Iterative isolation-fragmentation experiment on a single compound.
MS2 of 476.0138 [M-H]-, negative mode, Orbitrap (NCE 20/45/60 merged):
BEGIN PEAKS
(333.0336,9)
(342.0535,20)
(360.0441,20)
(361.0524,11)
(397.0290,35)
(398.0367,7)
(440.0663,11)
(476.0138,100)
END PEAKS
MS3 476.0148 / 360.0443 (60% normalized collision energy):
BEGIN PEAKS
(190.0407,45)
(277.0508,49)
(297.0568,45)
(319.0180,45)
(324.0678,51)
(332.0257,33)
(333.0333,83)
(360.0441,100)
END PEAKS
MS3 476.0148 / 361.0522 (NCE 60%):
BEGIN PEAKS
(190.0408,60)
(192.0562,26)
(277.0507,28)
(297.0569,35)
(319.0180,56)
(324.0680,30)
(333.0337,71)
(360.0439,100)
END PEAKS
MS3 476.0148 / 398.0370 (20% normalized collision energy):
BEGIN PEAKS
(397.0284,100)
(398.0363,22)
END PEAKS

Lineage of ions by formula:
C20H13Cl2FN5O2S-, minus CH2O2S gives C19H11Cl2FN5-
1. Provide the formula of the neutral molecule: C20H14Cl2FN5O2S
2. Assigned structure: CS(=O)(=O)Nc1cc(-c2ccc3ncnc(Nc4ccc(F)c(Cl)c4)c3c2)cnc1Cl
